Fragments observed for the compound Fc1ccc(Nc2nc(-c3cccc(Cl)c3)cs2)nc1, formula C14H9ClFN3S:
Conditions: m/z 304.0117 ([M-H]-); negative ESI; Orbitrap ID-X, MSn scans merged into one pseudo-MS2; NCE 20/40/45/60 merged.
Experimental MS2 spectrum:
strong (>30%): 136.031 304.012 [C14H8ClFN3S-]
medium (5-30%): 65.014 89.015 [C5HN2-] 116.026 206.979 [C9H4ClN2S-] 207.986 [C9H5ClN2S-]
weak (<5%): 41.014 57.975 64.019 66.010 109.021 [C5H2FN2-]
